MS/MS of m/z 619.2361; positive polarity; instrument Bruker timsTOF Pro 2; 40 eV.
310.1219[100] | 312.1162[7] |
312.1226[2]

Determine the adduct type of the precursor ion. [2M+H]+
Formula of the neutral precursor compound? C14H19N3O3S
Total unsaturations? 7
